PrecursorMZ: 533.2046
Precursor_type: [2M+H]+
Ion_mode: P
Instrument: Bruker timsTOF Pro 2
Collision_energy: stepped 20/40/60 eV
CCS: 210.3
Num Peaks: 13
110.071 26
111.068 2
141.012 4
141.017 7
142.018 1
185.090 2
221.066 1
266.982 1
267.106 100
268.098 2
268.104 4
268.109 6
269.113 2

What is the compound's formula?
C12H12F2N4O
Structure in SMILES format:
CCn1cnnc1CNC(=O)c1cc(F)ccc1F
